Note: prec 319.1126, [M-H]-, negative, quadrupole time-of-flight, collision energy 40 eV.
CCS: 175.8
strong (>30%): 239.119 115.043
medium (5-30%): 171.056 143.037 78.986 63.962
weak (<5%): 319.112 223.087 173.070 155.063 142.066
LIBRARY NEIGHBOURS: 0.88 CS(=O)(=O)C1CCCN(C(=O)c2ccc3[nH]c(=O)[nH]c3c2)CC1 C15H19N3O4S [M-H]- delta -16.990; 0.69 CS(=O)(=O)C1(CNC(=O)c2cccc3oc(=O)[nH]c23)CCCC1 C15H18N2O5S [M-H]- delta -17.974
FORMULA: C16H20N2O3S
FRAGMENTS: 239.119 C15H15N2O-, 171.056 C10H7N2O-, 143.037 C9H5NO-, 115.043 C8H5N-, 78.986 CH3O2S-, 63.962 O2S-
SMILES: CN(C(=O)c1ccc2[nH]ccc2c1)C1CCCC1S(C)(=O)=O
